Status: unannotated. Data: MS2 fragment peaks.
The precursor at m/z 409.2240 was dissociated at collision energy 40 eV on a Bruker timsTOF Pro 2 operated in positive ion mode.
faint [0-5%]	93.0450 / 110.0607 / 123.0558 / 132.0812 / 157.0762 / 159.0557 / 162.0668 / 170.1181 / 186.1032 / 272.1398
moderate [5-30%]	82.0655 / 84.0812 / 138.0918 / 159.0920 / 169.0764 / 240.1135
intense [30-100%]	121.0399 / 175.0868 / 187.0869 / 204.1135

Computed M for [M+H]+: 409.2240 - 1.0073 = 408.2167
Within 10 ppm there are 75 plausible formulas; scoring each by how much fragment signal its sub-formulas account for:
C16H28N10OS -0.3 ppm, 100%
C20H29FN4O4 -1.4 ppm, 98%
C23H28N4O3 +1.4 ppm, 100%
C17H29N8O2P +4.0 ppm, 100%
Tie-break: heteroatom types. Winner C23H28N4O3 (+1.4 ppm, RDBE 12); runner-up C16H28N10OS needs more element kinds.
Consistent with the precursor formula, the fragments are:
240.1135 C14H14N3O+, loss of C9H15NO2
204.1135 C11H14N3O+, loss of C12H15NO2
187.0869 C11H11N2O+, loss of C12H18N2O2
175.0868 C10H11N2O+, loss of C13H18N2O2
169.0764 C11H9N2+, loss of C12H20N2O3
138.0918 C8H12NO+, loss of C15H17N3O2
121.0399 C6H5N2O+, loss of C17H24N2O2
84.0812 C5H10N+, loss of C18H19N3O3; tetrahydropyridinium (piperidine type)
82.0655 C5H8N+, loss of C18H21N3O3
Fragment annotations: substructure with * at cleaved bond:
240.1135 *Nc1ncccc1C(=O)N1CCc2ccccc21
138.0918 *CCC(=O)N1CCC(*)CC1
121.0399 *Nc1ncccc1C(*)=O
84.0812 *C1CCN(*)CC1
Note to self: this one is COCCC(=O)N1CCC(Nc2ncccc2C(=O)N2CCc3ccccc32)CC1, C23H28N4O3.
